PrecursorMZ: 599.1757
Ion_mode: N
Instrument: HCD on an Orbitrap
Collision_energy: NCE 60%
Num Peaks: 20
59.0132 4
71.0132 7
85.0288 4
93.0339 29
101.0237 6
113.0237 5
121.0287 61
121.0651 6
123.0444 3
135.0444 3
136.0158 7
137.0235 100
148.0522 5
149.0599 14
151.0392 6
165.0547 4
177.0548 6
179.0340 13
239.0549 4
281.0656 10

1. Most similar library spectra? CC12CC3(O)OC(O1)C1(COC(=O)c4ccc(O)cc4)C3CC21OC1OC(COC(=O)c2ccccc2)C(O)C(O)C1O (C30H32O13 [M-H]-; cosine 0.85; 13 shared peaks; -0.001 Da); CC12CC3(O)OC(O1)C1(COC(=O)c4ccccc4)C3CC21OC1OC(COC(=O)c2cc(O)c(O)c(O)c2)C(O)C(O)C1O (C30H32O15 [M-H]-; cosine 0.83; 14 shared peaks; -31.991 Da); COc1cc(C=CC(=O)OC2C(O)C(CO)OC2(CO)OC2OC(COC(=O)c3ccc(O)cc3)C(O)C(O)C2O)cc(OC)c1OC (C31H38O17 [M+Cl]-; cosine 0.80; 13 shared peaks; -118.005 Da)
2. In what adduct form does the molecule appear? [M-H]-
3. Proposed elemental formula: C30H32O13
4. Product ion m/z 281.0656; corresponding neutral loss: C17H18O6
5. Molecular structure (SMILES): CC12CC3(O)OC(O1)C1(COC(=O)c4ccccc4)C3CC21OC1OC(COC(=O)c2ccc(O)cc2)C(O)C(O)C1O
6. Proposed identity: mudanpioside C
7. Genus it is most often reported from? Paeonia
